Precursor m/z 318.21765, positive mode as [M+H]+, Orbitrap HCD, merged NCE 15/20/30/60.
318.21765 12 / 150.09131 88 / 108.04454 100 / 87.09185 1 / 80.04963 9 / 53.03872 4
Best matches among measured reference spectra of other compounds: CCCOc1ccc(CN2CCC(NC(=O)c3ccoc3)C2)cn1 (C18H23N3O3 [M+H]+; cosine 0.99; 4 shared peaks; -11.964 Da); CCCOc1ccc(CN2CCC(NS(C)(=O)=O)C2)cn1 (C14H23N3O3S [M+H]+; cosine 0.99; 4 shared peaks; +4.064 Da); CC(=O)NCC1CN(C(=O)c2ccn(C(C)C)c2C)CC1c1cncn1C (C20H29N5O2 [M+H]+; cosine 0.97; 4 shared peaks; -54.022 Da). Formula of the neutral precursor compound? C18H27N3O2. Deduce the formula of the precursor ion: C18H28N3O2+. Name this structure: 1-CYCLOBUTANECARBONYL-4-[(6-PROPOXYPYRIDIN-3-YL)METHYL]PIPERAZINE. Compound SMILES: CCCOc1ccc(CN2CCN(C(=O)C3CCC3)CC2)cn1.
